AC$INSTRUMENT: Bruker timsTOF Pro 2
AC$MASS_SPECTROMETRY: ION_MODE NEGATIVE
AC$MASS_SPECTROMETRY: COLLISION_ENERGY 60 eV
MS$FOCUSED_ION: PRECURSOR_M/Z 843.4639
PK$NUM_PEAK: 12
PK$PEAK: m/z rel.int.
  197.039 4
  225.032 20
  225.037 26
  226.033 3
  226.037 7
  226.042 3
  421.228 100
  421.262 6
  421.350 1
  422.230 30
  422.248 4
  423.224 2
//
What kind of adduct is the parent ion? [2M-H]-. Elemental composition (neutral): C21H34N4O3S.
